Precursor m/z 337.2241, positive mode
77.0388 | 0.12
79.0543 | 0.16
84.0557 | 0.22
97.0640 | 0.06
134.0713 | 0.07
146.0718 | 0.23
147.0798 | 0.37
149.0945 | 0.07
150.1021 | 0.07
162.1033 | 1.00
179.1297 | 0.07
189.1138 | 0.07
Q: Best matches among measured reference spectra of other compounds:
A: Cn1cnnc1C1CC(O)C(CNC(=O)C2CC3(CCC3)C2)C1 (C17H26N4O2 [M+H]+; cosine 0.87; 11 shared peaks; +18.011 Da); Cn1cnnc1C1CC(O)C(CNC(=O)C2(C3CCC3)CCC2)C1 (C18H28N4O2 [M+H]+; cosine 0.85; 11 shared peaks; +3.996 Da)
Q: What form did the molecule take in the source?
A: [M+H]+
Q: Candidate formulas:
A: C14H29FN4O4 (-1.4 ppm), C17H28N4O3 (+2.0 ppm), C17H36O2S2 (+3.4 ppm), C10H25FN10O2 (+6.6 ppm), C15H27F3N4O (+9.3 ppm); 18 CHNOPSFCl formulas within 10 ppm
Q: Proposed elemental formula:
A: C17H28N4O3
Q: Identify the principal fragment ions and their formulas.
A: 189.1138 C10H13N4+; 179.1297 C9H15N4+; 162.1033 C9H12N3+; 146.0718 C8H8N3+; 134.0713 C7H8N3+; 84.0557 C3H6N3+; 79.0543 C6H7+; 77.0388 C6H5+
Q: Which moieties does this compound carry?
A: amide, alcohol
Q: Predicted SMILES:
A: Cn1cnnc1C1CC(O)C(CNC(=O)COCC2CCCC2)C1
Q: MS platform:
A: Bruker timsTOF Pro 2
Q: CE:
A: 60 eV
Q: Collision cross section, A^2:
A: 190.0
